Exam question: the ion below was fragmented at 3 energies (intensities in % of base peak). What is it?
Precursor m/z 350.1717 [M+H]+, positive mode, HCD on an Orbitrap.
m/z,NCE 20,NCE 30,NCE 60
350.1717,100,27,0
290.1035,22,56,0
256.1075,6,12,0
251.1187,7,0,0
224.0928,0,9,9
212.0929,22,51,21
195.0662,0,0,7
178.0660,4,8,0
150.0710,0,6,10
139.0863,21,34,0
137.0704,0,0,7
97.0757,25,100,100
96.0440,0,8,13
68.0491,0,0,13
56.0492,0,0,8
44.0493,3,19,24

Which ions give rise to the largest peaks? 290.1035 C16H12N5O+, 256.1075 C12H12N6O+, 212.0929 C11H10N5+, 139.0863 C7H11N2O+, 97.0757 C5H9N2+, 96.0440 C5H6NO+, 68.0491 C4H6N+, 44.0493 C2H6N+
Chemical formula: C18H19N7O
Translate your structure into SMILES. O=C1CC2(CN(c3ncnc4c3cnn4-c3ccccc3)C2)NCCN1
